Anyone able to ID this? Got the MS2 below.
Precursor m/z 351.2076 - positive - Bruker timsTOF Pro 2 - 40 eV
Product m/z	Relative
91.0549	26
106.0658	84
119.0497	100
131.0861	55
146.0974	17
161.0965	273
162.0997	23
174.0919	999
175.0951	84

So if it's [M+H]+, the molecule itself is 351.2076 - 1.0073 = 350.2003 Da.
Mass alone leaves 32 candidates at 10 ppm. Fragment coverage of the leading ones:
C19H27FN2O3 -0.7 ppm, 94%
C22H26N2O2 +2.6 ppm, 94%
C15H23FN8O +7.0 ppm, 94%
C19H30N2O2S -7.1 ppm, 94%
Tie-break: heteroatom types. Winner C22H26N2O2 (+2.6 ppm, RDBE 11); runner-up C19H27FN2O3 needs more element kinds.
Fragment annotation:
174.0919 C11H12NO+, loss of C11H15NO
161.0965 C11H13O+, loss of C11H14N2O
131.0861 C10H11+, loss of C12H16N2O2
119.0497 C8H7O+, loss of C14H20N2O
106.0658 C7H8N+, loss of C15H19NO2
Portions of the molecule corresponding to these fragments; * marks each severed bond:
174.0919 *Cc1ccc(N2CCCC2=O)cc1
161.0965 *Cc1cccc2c1OC(C)(C)C2
106.0658 *NCc1ccc(*)cc1
So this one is 1-[4-({[(2,2-dimethyl-2,3-dihydro-1-benzofuran-7-yl)methyl]amino}methyl)phenyl]pyrrolidin-2-one, C22H26N2O2, with SMILES N(Cc1ccc(N2CCCC2=O)cc1)Cc1cccc2c1OC(C)(C)C2.
